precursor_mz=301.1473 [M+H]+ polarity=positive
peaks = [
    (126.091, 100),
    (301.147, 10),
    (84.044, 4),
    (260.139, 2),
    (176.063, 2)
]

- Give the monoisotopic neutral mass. 300.1398
- Based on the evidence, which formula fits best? C13H18F2N4O2
- Precursor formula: C13H19F2N4O2+
- Give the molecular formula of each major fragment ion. 126.091 C7H12NO+, 84.044 C4H6NO+
- Unsaturation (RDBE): 6
- Substructure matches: amide; lactam; pyrazole
- What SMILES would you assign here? CC(C)N1CC(NC(=O)c2cc(C(F)F)n(C)n2)CC1=O
- Which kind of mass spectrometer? Orbitrap ID-X
- CE: 20% (normalized)
